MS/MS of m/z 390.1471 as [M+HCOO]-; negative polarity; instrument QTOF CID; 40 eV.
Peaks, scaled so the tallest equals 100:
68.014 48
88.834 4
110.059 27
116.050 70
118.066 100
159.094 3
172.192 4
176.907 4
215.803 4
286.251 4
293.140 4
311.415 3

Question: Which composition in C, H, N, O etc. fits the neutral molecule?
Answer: C18H20FN3O3
Question: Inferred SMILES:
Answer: C(=O)(c1ccon1)N1CCC(C(=O)NCCc2ccccc2F)CC1
